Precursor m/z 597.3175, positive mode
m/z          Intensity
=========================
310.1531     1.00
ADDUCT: [2M+Na]+
NEUTRAL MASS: 287.1634
FORMULA: C16H21N3O2
FRAGMENTS: 310.1531 C16H21N3NaO2+
INSTRUMENT: Bruker timsTOF Pro 2
COLLISION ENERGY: stepped 20/40/60 eV
CCS: 249.7
